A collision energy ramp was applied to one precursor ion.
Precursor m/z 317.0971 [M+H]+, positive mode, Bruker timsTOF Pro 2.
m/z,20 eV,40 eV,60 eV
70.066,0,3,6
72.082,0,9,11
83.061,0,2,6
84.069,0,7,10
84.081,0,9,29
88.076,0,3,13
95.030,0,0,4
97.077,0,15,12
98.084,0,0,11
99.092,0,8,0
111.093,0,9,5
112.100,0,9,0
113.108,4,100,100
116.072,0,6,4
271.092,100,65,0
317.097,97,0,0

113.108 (C6H13N2+) becomes the base peak at high energy, while 271.092 (C12H16FN2O2S+) holds that role at low energy.
1. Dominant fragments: 271.092 C12H16FN2O2S+; 113.108 C6H13N2+; 98.084 C5H10N2+; 97.077 C5H9N2+; 88.076 C4H10NO+; 84.081 C5H10N+; 84.069 C4H8N2+; 72.082 C4H10N+
2. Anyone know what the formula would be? C13H17FN2O4S
3. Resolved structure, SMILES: C(C)(C(=O)O)N1CCN(S(=O)(=O)c2ccccc2F)CC1
